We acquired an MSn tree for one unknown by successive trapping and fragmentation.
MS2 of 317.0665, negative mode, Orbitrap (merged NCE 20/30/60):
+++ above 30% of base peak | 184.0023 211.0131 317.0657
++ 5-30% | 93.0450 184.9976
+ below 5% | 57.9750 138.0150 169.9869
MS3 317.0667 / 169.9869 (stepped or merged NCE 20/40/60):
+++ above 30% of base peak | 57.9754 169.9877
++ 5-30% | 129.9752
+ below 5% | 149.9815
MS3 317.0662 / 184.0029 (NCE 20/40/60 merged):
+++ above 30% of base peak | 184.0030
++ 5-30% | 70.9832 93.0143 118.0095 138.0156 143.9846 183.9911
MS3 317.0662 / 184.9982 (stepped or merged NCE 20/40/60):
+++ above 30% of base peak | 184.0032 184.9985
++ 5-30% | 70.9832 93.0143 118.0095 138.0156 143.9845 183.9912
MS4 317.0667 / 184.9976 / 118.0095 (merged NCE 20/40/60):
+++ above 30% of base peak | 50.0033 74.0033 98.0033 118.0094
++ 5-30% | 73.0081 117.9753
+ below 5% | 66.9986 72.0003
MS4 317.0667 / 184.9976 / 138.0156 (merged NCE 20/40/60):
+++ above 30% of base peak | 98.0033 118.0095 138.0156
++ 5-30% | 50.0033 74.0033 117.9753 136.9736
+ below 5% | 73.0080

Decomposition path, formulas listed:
C15H11F2N4S-, minus C8H9N3 gives C7H2F2NS-
C15H11F2N4S-, minus C7H7N3 gives C8H4F2NS-
C15H11F2N4S-, minus C8H8N2 gives C7H3F2N2S-, minus HNS gives C7H2F2N-
Ion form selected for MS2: [M-H]-. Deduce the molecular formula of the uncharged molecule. C15H12F2N4S. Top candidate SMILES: Fc1cc(F)c2nc(NC3CN(c4ccccn4)C3)sc2c1.
